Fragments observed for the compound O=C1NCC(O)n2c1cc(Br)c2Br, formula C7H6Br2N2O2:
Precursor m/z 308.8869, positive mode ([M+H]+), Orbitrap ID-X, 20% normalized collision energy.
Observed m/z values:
strong (>30%): 308.8868 81.0330
medium (5-30%): 170.9550 188.9655 249.8499 290.8758
weak (<5%): 85.0279 101.0027
